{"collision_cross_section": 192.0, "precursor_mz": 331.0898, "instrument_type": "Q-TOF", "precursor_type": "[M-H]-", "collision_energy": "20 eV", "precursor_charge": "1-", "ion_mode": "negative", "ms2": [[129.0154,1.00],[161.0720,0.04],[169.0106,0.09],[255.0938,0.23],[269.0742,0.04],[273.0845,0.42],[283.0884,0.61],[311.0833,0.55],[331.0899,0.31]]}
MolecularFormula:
C17H14F2N2O3
SMILES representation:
C(Oc1cc(F)ccc1F)C(=O)Nc1ccc2c(c1)CCC(=O)N2
